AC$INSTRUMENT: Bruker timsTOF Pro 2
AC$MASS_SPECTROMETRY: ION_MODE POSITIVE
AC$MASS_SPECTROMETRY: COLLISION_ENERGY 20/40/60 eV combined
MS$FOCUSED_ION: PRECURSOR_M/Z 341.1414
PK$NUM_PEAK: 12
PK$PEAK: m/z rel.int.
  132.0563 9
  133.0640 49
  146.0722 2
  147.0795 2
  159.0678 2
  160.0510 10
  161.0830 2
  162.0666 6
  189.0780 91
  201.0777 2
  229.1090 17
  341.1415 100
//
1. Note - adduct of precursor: [M+H]+
2. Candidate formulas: C12H25ClN4O3S (+1.6 ppm), C18H17FN4O2 (+1.7 ppm), C10H16N10O4 (-4.3 ppm), C13H17F5N4O (+5.5 ppm), C13H26ClN2O4P (+6.6 ppm); 61 CHNOPSFCl formulas within 10 ppm
3. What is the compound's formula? C18H17FN4O2
4. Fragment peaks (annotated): 229.1090 C12H13N4O+; 162.0666 C8H8N3O+; 160.0510 C8H6N3O+; 133.0640 C9H9O+
5. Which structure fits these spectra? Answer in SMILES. Cn1cnc2cc(C(=O)N3CCC(Oc4ccc(F)cc4)C3)cnc21
